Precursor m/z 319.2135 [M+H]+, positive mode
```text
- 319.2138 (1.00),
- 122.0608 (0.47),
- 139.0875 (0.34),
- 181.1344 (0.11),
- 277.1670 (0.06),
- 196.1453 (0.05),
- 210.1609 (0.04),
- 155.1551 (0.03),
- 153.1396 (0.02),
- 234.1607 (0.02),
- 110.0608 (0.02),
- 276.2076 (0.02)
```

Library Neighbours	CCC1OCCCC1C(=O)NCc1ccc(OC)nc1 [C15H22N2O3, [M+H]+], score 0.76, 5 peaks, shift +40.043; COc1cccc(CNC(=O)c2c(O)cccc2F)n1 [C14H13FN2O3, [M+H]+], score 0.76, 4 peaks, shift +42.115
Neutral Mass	318.2056
Candidate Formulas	C17H26N4O2 (+2.0 ppm), C15H31N2O3P (-3.2 ppm), C16H31ClN2O2 (-3.7 ppm), C10H23FN10O (+6.9 ppm); 13 CHNOPSFCl formulas within 10 ppm
Formula	C17H26N4O2
Precursor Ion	C17H27N4O2+
Smiles	C1CCN(C2CC(C)N(C(=O)NCc3cnc(C4CC4)o3)C2)C1
Instrument	Bruker timsTOF Pro 2
Collision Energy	20 eV
Ccs	173.8
